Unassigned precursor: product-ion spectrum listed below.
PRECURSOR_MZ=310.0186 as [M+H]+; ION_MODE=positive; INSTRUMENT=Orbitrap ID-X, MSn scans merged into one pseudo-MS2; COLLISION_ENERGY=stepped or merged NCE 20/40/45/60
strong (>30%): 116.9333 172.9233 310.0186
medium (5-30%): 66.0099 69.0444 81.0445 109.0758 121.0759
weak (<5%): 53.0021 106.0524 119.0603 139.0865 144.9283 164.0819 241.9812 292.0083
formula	C12H12BrN3O2
groups	amide, furan, imidazole, aryl bromide
smiles	n1(CC2CN(C(=O)c3ccc(Br)o3)C2)ccnc1
name	1-{[1-(5-bromofuran-2-carbonyl)azetidin-3-yl]methyl}-1H-imidazole
